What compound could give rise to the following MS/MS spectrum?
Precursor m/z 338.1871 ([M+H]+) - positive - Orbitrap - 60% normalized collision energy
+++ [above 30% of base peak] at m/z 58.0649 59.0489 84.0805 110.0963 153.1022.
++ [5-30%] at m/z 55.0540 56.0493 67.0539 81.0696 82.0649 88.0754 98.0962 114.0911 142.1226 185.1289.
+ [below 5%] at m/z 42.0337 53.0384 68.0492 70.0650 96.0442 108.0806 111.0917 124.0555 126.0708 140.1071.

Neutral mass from [M+H]+: 338.1871 - 1.0073 = 337.1798 Da.
Formula: C17H24FN3O3, -1.0 ppm, RDBE 7 (one of 16 candidates at 5 ppm).
Main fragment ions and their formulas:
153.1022 C8H13N2O+, loss of C9H12FNO2
110.0963 C7H12N+, loss of C10H13FN2O3
84.0805 C5H10N+, loss of C12H15FN2O3; tetrahydropyridinium (piperidine type)
59.0489 C3H7O+, loss of C14H18FN3O2
58.0649 C3H8N+, loss of C14H17FN2O3
56.0493 C3H6N+, loss of C14H19FN2O3
55.0540 C4H7+, loss of C13H18FN3O3
Which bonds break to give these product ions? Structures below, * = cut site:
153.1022 *CCN1CCC(NC(*)=O)CC1
110.0963 *CCN1CCC(*)CC1
84.0805 *C1CCN(*)CC1
59.0489 *CCOC
The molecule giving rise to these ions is COCCN1CCC(NC(=O)C(=O)Nc2ccc(C)cc2F)CC1 (C17H24FN3O3).
